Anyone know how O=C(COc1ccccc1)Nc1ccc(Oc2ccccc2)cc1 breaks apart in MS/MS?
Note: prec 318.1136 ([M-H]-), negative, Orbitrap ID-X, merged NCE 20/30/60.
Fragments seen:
- s (over 30%): 93.034 [C6H5O-]	260.108	318.114 [C20H16NO3-]
- m (5 to 30%): 108.021	183.068 [C12H9NO-]	185.060
